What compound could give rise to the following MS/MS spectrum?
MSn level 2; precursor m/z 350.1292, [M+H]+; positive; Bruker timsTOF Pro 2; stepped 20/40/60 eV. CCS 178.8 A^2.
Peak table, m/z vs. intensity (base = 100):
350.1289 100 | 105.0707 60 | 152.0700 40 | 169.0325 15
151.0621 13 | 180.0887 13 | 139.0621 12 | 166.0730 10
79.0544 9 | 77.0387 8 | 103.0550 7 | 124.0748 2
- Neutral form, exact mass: 349.1209
- State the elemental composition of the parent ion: C15H20N5O3S+
- Diagnostic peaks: 77.0387 = phenyl
- Chemical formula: C15H19N5O3S
- Which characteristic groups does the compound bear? lactam, sulfonamide, benzene ring
- Connectivity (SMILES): Cc1ccc(S(=O)(=O)N(C)Cc2nnc3n2CCNC3=O)c(C)c1
